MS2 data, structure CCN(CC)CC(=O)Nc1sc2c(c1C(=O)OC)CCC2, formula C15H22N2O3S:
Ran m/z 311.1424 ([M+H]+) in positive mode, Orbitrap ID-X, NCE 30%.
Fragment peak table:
strong (>30%): 86.096 [C5H12N+] 279.116 [C14H19N2O2S+]
medium (5-30%): 206.027 [C10H8NO2S+]
weak (<5%): 178.032 [C9H8NOS+] 311.142 [C15H23N2O3S+]
